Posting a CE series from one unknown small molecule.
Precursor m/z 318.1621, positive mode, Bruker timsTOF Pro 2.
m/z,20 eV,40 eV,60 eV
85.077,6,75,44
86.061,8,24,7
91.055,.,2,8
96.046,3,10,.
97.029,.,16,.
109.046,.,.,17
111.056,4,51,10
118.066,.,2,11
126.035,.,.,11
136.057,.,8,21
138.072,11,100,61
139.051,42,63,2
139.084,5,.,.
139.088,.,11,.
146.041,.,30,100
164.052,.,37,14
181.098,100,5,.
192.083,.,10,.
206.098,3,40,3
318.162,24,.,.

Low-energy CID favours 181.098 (C9H13N2O2+), whereas high-energy CID favours 146.041 (C9H5FN+).
{"adduct": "[M+H]+", "fragments": "206.098 C12H13FNO+; 181.098 C9H13N2O2+; 164.052 C9H7FNO+; 146.041 C9H5FN+; 139.051 C6H7N2O2+; 138.072 C8H9FN+; 136.057 C8H7FN+; 109.046 C7H6F+", "formula": "C17H20FN3O2", "smiles": "CCCc1noc(CCCC(=O)N2CCc3ccc(F)cc32)n1"}
